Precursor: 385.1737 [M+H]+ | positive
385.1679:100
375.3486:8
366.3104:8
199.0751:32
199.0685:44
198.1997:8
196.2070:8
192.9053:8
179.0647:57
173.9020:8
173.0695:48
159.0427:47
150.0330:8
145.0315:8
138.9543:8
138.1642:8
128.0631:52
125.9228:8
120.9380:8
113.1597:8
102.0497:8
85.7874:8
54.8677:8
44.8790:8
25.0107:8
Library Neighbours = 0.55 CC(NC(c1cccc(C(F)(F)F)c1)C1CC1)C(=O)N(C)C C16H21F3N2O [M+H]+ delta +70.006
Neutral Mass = 384.1661
Formula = C19H23F3N2O3
Fragments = 199.0751 C13H11O2+, 179.0647 C11H9F2+, 159.0427 C8H6F3+
Smiles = FC(F)(F)c1cccc(C2(NC(=O)CC3CCCC(=O)N3)CCOCC2)c1
Instrument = Bruker timsTOF Pro 2
Collision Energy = 20/40/60 eV combined
Ccs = 203.8
